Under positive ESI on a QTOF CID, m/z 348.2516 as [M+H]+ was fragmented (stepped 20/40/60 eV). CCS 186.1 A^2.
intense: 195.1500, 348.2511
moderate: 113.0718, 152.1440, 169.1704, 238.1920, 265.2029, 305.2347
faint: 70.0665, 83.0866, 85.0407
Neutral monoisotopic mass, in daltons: 347.2434
Which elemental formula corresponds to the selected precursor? C17H30N7O+
Which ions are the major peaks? 238.1920 C13H24N3O+; 195.1500 C11H19N2O+; 169.1704 C10H21N2+; 152.1440 C10H18N+; 113.0718 C5H9N2O+; 85.0407 C3H5N2O+; 83.0866 C6H11+
The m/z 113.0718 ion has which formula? C5H9N2O+
Neutral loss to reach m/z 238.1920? C4H6N4
Telltale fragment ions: 70.0665 = pyrrolinium (proline/pyrrolidine immonium)
Identify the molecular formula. C17H29N7O
Unsaturation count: 7
What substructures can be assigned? tertiary amine, urea, pyrrolidine
Which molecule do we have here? 3-[1-(cyclopentylmethyl)pyrrolidin-3-yl]-1-[1-(1-cyclopropyl-1H-1,2,3,4-tetrazol-5-yl)ethyl]urea
Suggested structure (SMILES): CC(NC(=O)NC1CCN(CC2CCCC2)C1)c1nnnn1C1CC1
